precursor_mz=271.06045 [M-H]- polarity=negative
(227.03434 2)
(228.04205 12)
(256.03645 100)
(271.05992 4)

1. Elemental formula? C15H12O5
2. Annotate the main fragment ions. 256.03645 C14H8O5-; 228.04205 C13H8O4-
3. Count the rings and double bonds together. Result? 10
4. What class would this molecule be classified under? Benzopyrans / 1-benzopyrans
5. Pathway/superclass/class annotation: Polyketides / Xanthones / Methyl xanthones
6. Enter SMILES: COc1cc(O)c2c(=O)c3c(C)cc(O)cc3oc2c1
7. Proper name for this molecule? Griseoxanthone C
8. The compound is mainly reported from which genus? Penicillium
9. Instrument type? Orbitrap ID-X
10. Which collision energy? NCE 45%
